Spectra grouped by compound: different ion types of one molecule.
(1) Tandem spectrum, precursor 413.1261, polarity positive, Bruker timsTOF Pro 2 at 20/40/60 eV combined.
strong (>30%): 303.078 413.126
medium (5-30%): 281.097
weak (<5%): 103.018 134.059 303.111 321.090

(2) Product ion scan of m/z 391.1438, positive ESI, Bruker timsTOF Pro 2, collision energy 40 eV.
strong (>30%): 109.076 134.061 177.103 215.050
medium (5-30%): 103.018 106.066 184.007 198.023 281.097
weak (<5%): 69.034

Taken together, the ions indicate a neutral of 390.1369 from 413.1261 as [M+Na]+, 390.1365 from 391.1438 as [M+H]+.
1. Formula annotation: C18H22N4O4S
2. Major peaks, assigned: from the [M+H]+ precursor, 198.023 C8H8NO3S+; 177.103 C10H13N2O+; 134.061 C8H8NO+; 109.076 C6H9N2+; 103.018 C7H3O+
3. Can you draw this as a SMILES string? CNC(=O)c1ccc(S(=O)(=O)NC2(c3noc(C4CC4)n3)CCCC2)cc1
